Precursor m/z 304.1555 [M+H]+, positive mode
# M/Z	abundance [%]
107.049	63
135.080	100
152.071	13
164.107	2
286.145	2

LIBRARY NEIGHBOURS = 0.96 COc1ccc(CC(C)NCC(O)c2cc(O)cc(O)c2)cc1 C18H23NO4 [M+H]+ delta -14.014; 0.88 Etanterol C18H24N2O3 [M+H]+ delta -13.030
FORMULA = C17H21NO4
PRECURSOR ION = C17H22NO4+
FRAGMENTS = 152.071 C8H10NO2+; 135.080 C9H11O+; 107.049 C7H7O+
RDBE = 8
CLASS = Benzene and substituted derivatives / Phenethylamines
SMILES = CC(Cc1ccc(O)cc1)NCC(O)c1cc(O)cc(O)c1
NAME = fenoterol
INSTRUMENT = Orbitrap ID-X
COLLISION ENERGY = NCE 30
